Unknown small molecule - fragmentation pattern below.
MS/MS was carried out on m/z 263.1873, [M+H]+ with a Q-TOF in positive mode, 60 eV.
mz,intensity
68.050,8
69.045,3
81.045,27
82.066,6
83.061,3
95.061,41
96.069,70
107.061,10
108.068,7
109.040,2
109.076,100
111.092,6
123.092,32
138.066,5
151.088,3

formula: C14H22N4O
groups: amide; nitrile; imidazole
smiles: CCN(CC(C)C#N)C(=O)Cn1ccnc1C(C)C
